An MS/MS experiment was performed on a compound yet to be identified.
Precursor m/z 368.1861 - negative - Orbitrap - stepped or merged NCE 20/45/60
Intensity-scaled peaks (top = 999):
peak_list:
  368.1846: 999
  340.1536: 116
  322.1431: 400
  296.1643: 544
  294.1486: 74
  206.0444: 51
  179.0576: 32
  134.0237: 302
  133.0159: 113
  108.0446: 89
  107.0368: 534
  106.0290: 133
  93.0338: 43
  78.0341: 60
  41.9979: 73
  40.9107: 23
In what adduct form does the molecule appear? [M-H]-. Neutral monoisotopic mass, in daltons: 369.1940. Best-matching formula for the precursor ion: C22H26NO4-. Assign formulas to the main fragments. 340.1536 C20H22NO4-, 322.1431 C20H20NO3-, 296.1643 C19H22NO2-, 134.0237 C7H4NO2-, 133.0159 C7H3NO2-, 108.0446 C6H6NO-, 107.0368 C6H5NO-, 106.0290 C6H4NO-. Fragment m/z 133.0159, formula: C7H3NO2-. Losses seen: C2H4 (ethylene) to 340.1536; C2H6O (ethanol) to 322.1431. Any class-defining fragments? 41.9979 = cyanate. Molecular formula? C22H27NO4. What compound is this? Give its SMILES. CCOC(=O)c1cc(NC(=O)C(C)c2ccc(CC(C)C)cc2)ccc1O.
